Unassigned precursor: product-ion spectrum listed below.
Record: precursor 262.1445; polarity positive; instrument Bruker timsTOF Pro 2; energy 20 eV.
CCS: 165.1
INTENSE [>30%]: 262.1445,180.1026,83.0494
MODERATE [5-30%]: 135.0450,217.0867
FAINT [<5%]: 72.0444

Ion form [M+H]+; neutral M computed as 262.1445 - 1.0073 = 261.1372.
9 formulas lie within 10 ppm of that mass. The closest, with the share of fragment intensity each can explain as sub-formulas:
C8H19N7OS +0.2 ppm, 100%
C15H19NO3 +2.8 ppm, 100%
C10H20ClN5O +6.1 ppm, 100%
C9H20N5O2P +6.7 ppm, 92%
C8H16FN7O2 +8.7 ppm, 85%
Equal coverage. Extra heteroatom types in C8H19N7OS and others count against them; C15H19NO3 stands (+2.8 ppm, RDBE 7).
Fragment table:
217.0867 C13H13O3+, loss of dimethylamine or ethylamine (C2H7N)
180.1026 C10H14NO2+, loss of C5H6O
135.0450 C8H7O2+, loss of C7H13NO
83.0494 C5H7O+, loss of C10H13NO2
72.0444 C3H6NO+, loss of C12H14O2
Structure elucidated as Cc1ccc(C(=O)N(C)C)cc1OC(=O)C1CC1C; its formula is C15H19NO3.
